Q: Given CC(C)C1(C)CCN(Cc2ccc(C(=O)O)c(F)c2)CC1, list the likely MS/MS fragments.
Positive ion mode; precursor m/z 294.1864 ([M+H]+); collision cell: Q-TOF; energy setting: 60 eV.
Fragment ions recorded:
153.035; 16% C8H6FO2+ / 125.040; 100% C7H6FO+ / 109.045; 3% C7H6F+ / 105.034; 19% C7H5O+ / 98.097; 3% C6H12N+ / 77.039; 23% C6H5+
